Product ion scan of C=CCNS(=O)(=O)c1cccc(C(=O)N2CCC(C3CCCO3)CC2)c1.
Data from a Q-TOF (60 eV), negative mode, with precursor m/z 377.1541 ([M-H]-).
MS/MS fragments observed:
Dominant [over 30%]: 64.970 [HO2S-], 63.962 [O2S-], 120.012 [C3H6NO2S-]
Intermediate [5 to 30%]: 274.145, 271.145, 215.041, 258.151 [C16H20NO2-], 93.034 [C6H5O-], 286.089, 258.159, 273.162
Minor [up to 5%]: 297.158
CCS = 193.2
